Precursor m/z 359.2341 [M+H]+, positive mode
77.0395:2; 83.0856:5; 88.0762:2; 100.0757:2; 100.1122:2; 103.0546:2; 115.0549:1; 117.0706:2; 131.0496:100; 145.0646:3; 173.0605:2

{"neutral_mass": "358.2256", "formula": "C21H30N2O3", "precursor_ion": "C21H31N2O3+", "fragments": "131.0496 C9H7O+; 83.0856 C6H11+", "smiles": "CC(C)CC(CNC(=O)CCc1cc2ccccc2o1)N1CCOCC1", "instrument": "Bruker timsTOF Pro 2", "collision_energy": "60 eV", "ccs": "178.7"}
